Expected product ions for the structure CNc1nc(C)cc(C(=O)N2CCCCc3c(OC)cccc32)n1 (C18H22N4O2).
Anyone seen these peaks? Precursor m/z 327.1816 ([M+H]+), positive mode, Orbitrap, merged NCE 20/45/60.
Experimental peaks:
81.0443[29%] 95.0599[100%][C5H7N2+] 122.0708[74%][C6H8N3+] 182.0604[7%] 212.0701[10%] 254.1174[51%] 271.1441[25%] 327.1812[77%][C18H23N4O2+]
